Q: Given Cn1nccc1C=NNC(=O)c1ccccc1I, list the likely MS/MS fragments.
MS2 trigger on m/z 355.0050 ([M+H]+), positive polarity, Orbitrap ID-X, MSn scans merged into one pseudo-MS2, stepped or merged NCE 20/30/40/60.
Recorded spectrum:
major (above 30% of base peak) | 108.055 [C5H6N3+] / 355.005 [C12H12IN4O+]
moderate (5-30%) | 54.034 / 65.026 [C4H3N+] / 67.029 [C3H3N2+] / 76.031 [C6H4+] / 81.044 [C4H5N2+] / 83.060 [C4H7N2+] / 94.041 / 230.930 [C7H4IO+]
minor (below 5%) | 40.018 / 42.034 / 50.015 / 53.038 / 66.021 [C3H2N2+] / 66.046 / 104.025 [C7H4O+] / 188.070 / 202.935 [C6H4I+]
